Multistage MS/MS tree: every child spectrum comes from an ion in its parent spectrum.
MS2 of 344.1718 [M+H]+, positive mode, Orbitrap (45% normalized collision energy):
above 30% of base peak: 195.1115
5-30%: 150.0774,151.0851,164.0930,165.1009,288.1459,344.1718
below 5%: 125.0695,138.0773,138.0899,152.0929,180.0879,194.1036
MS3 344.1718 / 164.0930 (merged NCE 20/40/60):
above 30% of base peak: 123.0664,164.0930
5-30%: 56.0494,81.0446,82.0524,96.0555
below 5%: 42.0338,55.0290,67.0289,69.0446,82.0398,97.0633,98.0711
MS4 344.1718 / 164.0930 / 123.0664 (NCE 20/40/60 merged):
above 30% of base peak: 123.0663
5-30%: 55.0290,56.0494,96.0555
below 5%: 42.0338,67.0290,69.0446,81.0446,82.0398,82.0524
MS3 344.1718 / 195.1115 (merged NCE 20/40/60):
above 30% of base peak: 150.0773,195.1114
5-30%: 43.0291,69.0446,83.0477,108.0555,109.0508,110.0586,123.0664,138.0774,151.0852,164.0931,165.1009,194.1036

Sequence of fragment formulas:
C17H22N5O3+, minus C10H12O3 gives C7H10N5+, minus C2H3N gives C5H7N4+
C17H22N5O3+, minus C9H9O2 gives C8H13N5O+
Formula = C17H21N5O3
Smiles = CCC(=O)c1ccc(OCc2nc(N)nc(N3CCOCC3)n2)cc1
